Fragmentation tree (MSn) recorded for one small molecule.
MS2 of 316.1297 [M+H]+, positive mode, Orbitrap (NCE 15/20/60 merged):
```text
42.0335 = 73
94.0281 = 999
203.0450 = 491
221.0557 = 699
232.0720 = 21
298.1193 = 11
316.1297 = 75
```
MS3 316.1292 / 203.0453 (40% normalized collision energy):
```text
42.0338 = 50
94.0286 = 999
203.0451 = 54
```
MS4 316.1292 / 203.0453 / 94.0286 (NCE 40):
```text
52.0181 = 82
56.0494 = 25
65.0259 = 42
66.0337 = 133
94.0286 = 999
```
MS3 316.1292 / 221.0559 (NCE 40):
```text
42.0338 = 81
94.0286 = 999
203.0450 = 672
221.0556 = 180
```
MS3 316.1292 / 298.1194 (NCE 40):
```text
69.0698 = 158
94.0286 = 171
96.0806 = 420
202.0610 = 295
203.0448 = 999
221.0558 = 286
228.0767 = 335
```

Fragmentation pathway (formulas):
C16H18N3O4+, minus C6H11NO gives C10H7N2O3+, minus C5H3NO2 gives C5H4NO+
C16H18N3O4+, minus H2O gives C16H16N3O3+
Predicted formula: C16H17N3O4
Candidate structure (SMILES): Cc1nc(-c2ccco2)[nH]c(=O)c1C(=O)N1CCC2CC2(O)C1
